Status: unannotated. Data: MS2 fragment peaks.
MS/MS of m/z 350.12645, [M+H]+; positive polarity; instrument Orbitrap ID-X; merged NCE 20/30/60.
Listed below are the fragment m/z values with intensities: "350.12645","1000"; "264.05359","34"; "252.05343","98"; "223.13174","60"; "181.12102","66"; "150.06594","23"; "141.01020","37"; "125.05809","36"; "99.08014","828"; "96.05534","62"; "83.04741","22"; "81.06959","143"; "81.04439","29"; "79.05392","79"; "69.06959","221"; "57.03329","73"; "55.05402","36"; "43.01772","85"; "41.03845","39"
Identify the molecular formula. C17H20ClN3O3. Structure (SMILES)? O=C(COc1ccc(Cl)cc1)Nc1cnn(CC2CCOCC2)c1.
